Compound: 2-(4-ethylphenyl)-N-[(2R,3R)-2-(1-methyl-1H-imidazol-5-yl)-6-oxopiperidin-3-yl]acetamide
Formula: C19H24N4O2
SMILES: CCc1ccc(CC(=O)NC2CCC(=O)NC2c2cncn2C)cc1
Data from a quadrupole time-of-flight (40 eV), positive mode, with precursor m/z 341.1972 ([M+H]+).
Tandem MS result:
High, > 30 %: [119.0862 [C9H11+], 150.1033 [C8H12N3+], 178.0981 [C9H12N3O+], 195.1247 [C9H15N4O+]]
Mid, 5–30 %: [83.0614 [C4H7N2+], 91.0549 [C7H7+], 95.0611 [C5H7N2+], 113.0719 [C5H9N2O+], 136.0878 [C7H10N3+], 137.0716 [C7H9N2O+]]
Low, ≤ 5 %: [96.0450 [C5H6NO+], 109.0767 [C6H9N2+], 124.0882 [C6H10N3+], 133.0770 [C8H9N2+], 161.0719 [C9H9N2O+], 341.1984 [C19H25N4O2+]]
CCS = 181.0
